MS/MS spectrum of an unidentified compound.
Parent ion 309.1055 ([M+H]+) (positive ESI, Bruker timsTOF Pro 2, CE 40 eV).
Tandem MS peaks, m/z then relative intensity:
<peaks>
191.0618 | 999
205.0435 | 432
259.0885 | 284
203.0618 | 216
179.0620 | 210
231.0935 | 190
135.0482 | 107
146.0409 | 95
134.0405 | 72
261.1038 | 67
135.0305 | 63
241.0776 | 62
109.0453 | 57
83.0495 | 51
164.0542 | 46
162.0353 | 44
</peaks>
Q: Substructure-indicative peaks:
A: 109.0453 = fluorobenzyl
Q: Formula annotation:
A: C15H14F2N2O3
Q: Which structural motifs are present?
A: amide, benzene ring, aryl fluoride
Q: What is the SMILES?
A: O=C(Nc1nc(-c2ccccc2F)co1)C1(F)CCOCC1
